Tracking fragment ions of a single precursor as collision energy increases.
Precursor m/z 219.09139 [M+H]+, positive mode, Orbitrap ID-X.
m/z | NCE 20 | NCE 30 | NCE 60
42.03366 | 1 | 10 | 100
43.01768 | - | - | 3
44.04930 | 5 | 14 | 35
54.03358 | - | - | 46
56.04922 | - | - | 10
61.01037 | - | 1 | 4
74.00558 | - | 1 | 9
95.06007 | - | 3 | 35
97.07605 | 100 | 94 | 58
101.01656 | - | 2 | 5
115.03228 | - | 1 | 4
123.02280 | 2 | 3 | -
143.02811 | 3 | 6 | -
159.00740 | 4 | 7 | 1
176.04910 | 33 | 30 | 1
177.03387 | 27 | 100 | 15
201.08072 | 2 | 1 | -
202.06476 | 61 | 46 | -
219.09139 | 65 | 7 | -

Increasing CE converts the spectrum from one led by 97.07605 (C5H9N2+) to one led by 42.03366 (C2H4N+).
{"fragments": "202.06476 C7H12N3O2S+; 176.04910 C5H10N3O2S+; 97.07605 C5H9N2+; 95.06007 C5H7N2+; 44.04930 C2H6N+; 42.03366 C2H4N+", "formula": "C7H14N4O2S", "smiles": "Cc1nc(S(=O)(=O)NCCN)cn1C"}
